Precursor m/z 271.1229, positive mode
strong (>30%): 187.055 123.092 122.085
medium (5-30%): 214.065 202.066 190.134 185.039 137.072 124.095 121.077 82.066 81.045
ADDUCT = [M+H]+
CANDIDATE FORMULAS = C11H18N4O2S (+2.1 ppm), C6H13F3N8O (-3.0 ppm), C8H16F2N4O4 (+6.2 ppm); 21 CHNOPSFCl formulas within 10 ppm
FORMULA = C11H18N4O2S
PRECURSOR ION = C11H19N4O2S+
FRAGMENTS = 187.055 C7H11N2O2S+, 185.039 C7H9N2O2S+, 123.092 C7H11N2+, 122.085 C7H10N2+, 121.077 C7H9N2+
RDBE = 5
SMILES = N1(S(=O)(=O)c2cn3c(n2)CCCC3)CCC(N)C1
INSTRUMENT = Bruker timsTOF Pro 2
COLLISION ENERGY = 40 eV
CCS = 158.4
